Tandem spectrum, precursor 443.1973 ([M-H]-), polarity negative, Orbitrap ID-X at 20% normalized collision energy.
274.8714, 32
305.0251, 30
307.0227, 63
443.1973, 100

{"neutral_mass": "444.2061", "formula": "C24H29FN2O5", "rdbe": "11", "smiles": "COc1cc(C(=O)N2CCCC(C)(C(=O)NCc3ccc(F)cc3)C2)cc(OC)c1OC"}
